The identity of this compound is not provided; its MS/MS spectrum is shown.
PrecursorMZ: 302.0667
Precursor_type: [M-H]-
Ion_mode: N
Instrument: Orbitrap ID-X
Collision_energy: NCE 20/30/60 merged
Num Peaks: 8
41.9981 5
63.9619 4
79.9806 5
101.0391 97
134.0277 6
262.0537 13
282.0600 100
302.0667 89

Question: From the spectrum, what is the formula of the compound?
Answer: C13H15F2NO3S
Question: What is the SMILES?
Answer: CC1(S(=O)(=O)NC(=O)C(F)(F)Cc2ccccc2)CC1
